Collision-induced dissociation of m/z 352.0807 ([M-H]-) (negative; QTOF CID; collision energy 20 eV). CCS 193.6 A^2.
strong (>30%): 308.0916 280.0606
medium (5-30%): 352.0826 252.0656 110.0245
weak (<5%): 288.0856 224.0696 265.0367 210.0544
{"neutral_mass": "353.0875", "candidate_formulas": "C17H14F3NO4 (+1.4 ppm), C11H18F2N5O2PS (-2.0 ppm), C17H18Cl2FN3 (+5.1 ppm), C15H12ClN9 (-6.9 ppm), C15H13F6NO2 (+8.3 ppm); 98 CHNOPSFCl formulas within 10 ppm", "formula": "C17H14F3NO4", "fragments": "308.0916 C16H13F3NO2-; 265.0367 C13H6F3NO2-; 252.0656 C15H10NO3-; 224.0696 C12H9F3N-; 110.0245 C5H4NO2-", "rdbe": "10", "groups": "carboxylic acid, amide, benzene ring, furan, trifluoromethyl", "smiles": "O=C(O)c1coc(C(=O)NC2(c3cccc(C(F)(F)F)c3)CCC2)c1"}
